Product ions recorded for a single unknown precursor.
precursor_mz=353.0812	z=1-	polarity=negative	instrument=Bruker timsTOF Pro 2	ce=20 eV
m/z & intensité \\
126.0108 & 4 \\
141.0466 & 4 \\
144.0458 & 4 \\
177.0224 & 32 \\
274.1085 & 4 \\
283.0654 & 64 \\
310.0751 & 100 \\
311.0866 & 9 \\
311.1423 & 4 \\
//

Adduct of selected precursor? [M-H]-. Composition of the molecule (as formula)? C18H15ClN4O2. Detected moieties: amide; benzene ring; pyrazole; aryl chloride. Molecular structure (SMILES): NC(=O)C(NC(=O)c1cnn(-c2ccccc2Cl)c1)c1ccccc1.
